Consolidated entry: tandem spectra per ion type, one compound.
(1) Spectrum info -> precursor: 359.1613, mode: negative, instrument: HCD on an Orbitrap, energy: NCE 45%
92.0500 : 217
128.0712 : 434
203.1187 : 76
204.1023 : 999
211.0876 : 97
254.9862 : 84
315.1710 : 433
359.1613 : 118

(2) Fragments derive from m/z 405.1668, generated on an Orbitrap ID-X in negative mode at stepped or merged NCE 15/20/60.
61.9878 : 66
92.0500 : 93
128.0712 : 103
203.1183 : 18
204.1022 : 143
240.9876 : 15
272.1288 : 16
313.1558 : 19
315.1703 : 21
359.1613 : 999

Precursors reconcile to 360.1686 from 359.1613 as [M-H]-; 360.1686 from 405.1668 as [M+HCOO]-.
{"formula": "C19H24N2O5", "fragments": "from the [M+HCOO]- precursor, 359.1613 C19H23N2O5-; 204.1022 C12H14NO2-; 128.0712 C6H10NO2-; 92.0500 C6H6N-", "smiles": "O=C(O)C1CCN(C(=O)c2ccc(NC(=O)C3CCCOC3)cc2)CC1"}
